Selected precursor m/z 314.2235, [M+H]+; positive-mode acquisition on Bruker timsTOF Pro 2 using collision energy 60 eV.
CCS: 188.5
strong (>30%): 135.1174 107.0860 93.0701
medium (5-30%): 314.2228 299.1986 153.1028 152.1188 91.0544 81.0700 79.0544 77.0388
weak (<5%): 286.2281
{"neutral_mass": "313.2154", "formula": "C19H27N3O", "rdbe": "8", "groups": "amide; pyrimidine", "smiles": "CC(C)(C)c1ncc(NC(=O)C23CC4CC(CC(C4)C2)C3)cn1", "name": "N-(2-tert-butylpyrimidin-5-yl)adamantane-1-carboxamide"}
